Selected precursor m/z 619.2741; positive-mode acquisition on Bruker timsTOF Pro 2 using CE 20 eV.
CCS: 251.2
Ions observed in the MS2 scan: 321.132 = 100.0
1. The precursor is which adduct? [2M+Na]+
2. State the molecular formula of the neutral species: C16H18N4O2
3. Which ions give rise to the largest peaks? 321.132 C16H18N4NaO2+
